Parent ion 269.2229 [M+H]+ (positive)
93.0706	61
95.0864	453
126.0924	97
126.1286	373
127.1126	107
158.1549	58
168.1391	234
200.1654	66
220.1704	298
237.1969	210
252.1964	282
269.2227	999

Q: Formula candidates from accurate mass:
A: C15H28N2O2 (+2.0 ppm), C8H25FN8O (+7.8 ppm)
Q: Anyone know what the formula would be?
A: C15H28N2O2
Q: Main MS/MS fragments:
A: 252.1964 C15H26NO2+, 237.1969 C14H25N2O+, 220.1704 C14H22NO+, 168.1391 C10H18NO+, 127.1126 C8H15O+, 126.1286 C8H16N+, 126.0924 C7H12NO+, 95.0864 C7H11+
Q: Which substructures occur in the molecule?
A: amide, methoxy, primary amine
Q: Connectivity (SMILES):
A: COC1(C)CC(N(C)C(=O)CC2(N)CCC2)C1(C)C
Q: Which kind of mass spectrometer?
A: Bruker timsTOF Pro 2
Q: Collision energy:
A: 20/40/60 eV combined
Q: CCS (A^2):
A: 168.0
